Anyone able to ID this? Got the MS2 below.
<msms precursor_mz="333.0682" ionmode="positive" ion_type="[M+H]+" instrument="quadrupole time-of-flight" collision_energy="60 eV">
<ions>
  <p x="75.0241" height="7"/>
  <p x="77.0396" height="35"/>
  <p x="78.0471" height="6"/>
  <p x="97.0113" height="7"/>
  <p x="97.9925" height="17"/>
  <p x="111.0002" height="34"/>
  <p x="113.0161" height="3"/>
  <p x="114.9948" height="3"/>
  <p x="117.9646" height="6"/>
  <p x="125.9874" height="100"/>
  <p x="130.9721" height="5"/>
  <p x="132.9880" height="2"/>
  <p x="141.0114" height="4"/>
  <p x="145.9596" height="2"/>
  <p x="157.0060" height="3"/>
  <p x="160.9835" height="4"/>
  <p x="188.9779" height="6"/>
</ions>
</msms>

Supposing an [M+H]+ ion, M works out to 333.0682 - 1.0073 = 332.0609 Da.
Accurate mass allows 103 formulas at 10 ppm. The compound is C13H17ClN2O4S (+3.5 ppm, 6 rings plus double bonds).
Product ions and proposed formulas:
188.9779 C7H6ClO2S+, loss of C6H12N2O2
111.0002 C6H4Cl+, loss of C7H14N2O4S
78.0471 C6H6+, loss of C7H12ClN2O4S
77.0396 C6H5+, loss of C7H13ClN2O4S; phenyl
75.0241 C6H3+, loss of C7H15ClN2O4S
The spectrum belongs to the C13H17ClN2O4S compound COc1ccc(Cl)c(S(=O)(=O)NC2C(=O)NCC2(C)C)c1.
